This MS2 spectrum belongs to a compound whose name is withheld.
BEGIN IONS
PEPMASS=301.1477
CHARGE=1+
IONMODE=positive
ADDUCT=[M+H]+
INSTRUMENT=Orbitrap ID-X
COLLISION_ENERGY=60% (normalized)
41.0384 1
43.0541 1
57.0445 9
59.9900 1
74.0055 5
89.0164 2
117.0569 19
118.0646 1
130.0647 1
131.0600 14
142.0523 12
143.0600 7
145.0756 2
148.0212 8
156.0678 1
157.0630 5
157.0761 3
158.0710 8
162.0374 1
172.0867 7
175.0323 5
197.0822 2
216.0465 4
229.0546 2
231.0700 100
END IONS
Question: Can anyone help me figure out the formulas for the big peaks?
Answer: 231.0700 C11H11N4S+; 216.0465 C10H8N4S+; 117.0569 C8H7N+
Question: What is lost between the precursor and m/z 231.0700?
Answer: C5H10
Question: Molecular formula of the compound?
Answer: C16H20N4S
Question: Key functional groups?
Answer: thioether, benzene ring, indole
Question: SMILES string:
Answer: CC(C)CCSc1nnc(-c2c[nH]c3ccccc23)n1C
